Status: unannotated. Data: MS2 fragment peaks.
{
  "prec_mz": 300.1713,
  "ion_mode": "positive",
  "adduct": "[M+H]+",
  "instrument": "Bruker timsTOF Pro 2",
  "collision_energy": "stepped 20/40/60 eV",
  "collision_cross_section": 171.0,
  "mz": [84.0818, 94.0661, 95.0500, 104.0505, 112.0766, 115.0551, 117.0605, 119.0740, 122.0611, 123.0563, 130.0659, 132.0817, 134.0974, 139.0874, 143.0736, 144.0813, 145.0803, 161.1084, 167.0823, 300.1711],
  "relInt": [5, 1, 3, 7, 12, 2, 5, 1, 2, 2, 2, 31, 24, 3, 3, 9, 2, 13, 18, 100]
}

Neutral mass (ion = [M+H]+): 300.1713 - 1.0073 = 299.1640 Da.
Mass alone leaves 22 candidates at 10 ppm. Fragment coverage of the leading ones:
C14H22FN3O3 -1.7 ppm, 85%
C17H21N3O2 +2.2 ppm, 96%
C14H25N3O2S -9.1 ppm, 86%
Best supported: C17H21N3O2, mass error +2.2 ppm, RDBE 9.
Assign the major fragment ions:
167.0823 C8H11N2O2+, loss of C9H11N
161.1084 C10H13N2+, loss of C7H9NO2
134.0974 C9H12N+, loss of C8H10N2O2
132.0817 C9H10N+, loss of C8H12N2O2
112.0766 C6H10NO+, loss of C11H12N2O
Substructures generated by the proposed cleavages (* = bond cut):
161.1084 *N1CCC=C(c2ccncc2)C1
112.0766 *C1CCCCC(=O)N1
Assigned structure O=C1CCCCC(C(=O)N2CCC=C(c3ccncc3)C2)N1; molecular formula C17H21N3O2.
